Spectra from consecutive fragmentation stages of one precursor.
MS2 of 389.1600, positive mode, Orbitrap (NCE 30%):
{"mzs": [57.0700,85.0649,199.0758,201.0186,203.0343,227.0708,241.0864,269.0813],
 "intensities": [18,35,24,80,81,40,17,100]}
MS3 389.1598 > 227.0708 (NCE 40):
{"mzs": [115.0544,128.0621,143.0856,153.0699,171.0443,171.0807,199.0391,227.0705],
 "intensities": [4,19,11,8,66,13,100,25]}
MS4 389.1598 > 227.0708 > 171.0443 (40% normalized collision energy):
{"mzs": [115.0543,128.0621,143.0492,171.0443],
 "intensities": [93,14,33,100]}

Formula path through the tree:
C21H25O7+ -(C7H14O4)-> C14H11O3+ -(C3H4O)-> C11H7O2+
Q: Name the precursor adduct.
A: [M+H]+
Q: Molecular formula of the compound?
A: C21H24O7
Q: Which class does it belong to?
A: Furanocoumarins
Q: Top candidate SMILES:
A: CC(C)CC(=O)OC(COc1c2occc2cc2ccc(=O)oc12)C(C)(C)O
Q: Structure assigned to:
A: Heraclenol 2'-O-isovalerate
